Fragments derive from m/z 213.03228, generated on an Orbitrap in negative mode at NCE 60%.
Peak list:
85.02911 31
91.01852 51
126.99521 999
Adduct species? [M-H]-. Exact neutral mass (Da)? 214.0397. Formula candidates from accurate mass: C9H11O4P (+0.3 ppm), C8H13ClF2S (+0.5 ppm), C10H11ClO3 (-0.5 ppm), C5H12Cl2N4O (+3.5 ppm), C6H9F3N2OS (+3.7 ppm); 9 CHNOPSFCl formulas within 5 ppm. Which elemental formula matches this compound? C10H11ClO3. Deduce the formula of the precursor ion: C10H10ClO3-. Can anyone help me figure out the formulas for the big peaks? 126.99521 C6H4ClO-, 91.01852 C6H3O-, 85.02911 C4H5O2-. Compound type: Benzenoids > Benzene and substituted derivatives > Phenoxyacetic acid derivatives. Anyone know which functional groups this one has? carboxylic acid, benzene ring, aryl chloride. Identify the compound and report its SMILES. CC(C)(Oc1ccc(Cl)cc1)C(=O)O. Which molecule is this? clofibric acid.
